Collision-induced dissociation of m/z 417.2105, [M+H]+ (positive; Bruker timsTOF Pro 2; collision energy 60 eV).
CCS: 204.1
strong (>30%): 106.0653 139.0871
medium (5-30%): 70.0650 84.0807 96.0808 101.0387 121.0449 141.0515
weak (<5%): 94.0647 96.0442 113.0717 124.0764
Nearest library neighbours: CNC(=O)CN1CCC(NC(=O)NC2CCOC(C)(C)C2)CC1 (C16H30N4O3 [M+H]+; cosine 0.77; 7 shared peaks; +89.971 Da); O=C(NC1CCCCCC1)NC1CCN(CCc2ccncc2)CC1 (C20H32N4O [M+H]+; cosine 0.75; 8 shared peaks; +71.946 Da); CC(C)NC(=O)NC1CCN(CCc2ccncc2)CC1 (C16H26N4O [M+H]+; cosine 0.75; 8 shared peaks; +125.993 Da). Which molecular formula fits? C22H26F2N4O2. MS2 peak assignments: 139.0871 C7H11N2O+, 106.0653 C7H8N+, 96.0808 C6H10N+. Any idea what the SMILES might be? CC(NC(=O)NC1CCN(CC(=O)Nc2ccccc2)CC1)c1ccc(F)c(F)c1.
